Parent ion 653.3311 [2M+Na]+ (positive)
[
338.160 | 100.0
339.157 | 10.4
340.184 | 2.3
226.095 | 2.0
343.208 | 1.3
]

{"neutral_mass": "315.1695", "formula": "C16H21N5O2", "smiles": "CC(C)c1noc(C23CCCC2CN(C(=O)c2cnc[nH]2)C3)n1", "instrument": "Bruker timsTOF Pro 2", "collision_energy": "40 eV", "ccs": "262.3"}
